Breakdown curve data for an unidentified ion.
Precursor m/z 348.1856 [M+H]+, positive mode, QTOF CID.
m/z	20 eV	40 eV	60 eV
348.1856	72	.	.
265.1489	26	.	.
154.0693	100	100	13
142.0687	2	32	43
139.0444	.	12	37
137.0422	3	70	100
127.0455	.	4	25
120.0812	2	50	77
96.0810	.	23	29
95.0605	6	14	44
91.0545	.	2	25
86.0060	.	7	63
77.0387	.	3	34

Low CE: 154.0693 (C8H12NS+) most intense. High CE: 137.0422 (C8H9S+) most intense.
FORMULA: C17H25N5OS
SMILES: Cn1cc(C2NC(=O)CCC2NCc2cnc(C(C)(C)C)s2)cn1
